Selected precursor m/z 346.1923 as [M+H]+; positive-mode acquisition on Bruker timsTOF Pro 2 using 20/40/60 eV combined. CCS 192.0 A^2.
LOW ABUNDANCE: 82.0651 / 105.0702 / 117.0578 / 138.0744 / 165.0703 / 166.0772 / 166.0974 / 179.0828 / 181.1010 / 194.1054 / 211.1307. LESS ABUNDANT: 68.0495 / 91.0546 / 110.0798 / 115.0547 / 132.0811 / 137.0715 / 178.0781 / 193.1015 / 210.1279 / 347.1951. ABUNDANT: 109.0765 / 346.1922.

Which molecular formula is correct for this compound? C22H23N3O
What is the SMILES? Cc1nn(C)cc1CC(=O)N1CCc2ccccc2C1c1ccccc1
